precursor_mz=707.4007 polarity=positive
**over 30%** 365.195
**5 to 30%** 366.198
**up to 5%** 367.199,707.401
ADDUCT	[2M+Na]+
FORMULA	C19H26N4O2
INSTRUMENT	Bruker timsTOF Pro 2
COLLISION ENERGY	20 eV
CCS	259.3
